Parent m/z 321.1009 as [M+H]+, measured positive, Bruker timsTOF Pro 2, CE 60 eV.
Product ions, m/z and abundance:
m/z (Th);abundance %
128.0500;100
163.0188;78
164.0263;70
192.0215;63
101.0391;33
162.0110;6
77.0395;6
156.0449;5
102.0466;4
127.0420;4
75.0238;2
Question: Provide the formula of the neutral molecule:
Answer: C16H17ClN2O3
Question: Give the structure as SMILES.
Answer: COCC1CN(C(=O)c2ccc(Cl)c3ncccc23)CCO1
